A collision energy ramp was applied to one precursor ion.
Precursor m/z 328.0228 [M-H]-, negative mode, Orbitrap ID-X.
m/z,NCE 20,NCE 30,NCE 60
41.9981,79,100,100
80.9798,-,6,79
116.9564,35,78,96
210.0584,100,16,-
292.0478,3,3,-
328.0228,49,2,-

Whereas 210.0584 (C10H12NO2S-) is the most intense fragment under gentle conditions, 41.9981 (CNO-) prevails under harsh ones.
- Major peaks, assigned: 210.0584 C10H12NO2S-; 116.9564 C4H2ClS-; 80.9798 C4HS-; 41.9981 CNO-
- Empirical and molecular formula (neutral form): C14H16ClNO2S2
- 2D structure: O=C(NCCC(CCO)c1cccs1)c1ccc(Cl)s1
